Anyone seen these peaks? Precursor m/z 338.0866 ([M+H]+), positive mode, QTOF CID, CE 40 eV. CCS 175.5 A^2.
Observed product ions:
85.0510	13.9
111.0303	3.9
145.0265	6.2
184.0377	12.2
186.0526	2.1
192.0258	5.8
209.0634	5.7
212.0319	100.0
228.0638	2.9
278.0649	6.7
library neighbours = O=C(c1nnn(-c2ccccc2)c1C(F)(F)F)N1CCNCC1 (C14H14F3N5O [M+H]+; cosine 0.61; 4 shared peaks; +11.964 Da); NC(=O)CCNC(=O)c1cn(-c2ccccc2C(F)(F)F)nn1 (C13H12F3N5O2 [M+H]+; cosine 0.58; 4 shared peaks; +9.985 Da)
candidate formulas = C14H10F3N5O2 (+2.0 ppm), C11H11N7O6 (+6.7 ppm), C10H16ClF4N3O3 (-6.8 ppm), C12H18F2N3O2PS (-9.5 ppm); 84 CHNOPSFCl formulas within 10 ppm
formula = C14H10F3N5O2
rdbe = 11
smiles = Cc1onc(-c2ccc(C(F)(F)F)cc2)c1C(=O)Nc1nnc[nH]1
